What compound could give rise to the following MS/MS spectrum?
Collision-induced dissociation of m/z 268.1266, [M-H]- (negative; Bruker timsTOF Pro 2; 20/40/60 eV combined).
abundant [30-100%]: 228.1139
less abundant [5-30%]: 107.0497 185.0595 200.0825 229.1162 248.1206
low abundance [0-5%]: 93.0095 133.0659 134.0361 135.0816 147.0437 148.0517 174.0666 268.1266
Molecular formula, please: C13H17F2N3O. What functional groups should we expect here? amide, pyrazole. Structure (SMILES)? Cc1[nH]nc(C(F)F)c1NC(=O)C1C2CCCCC21.
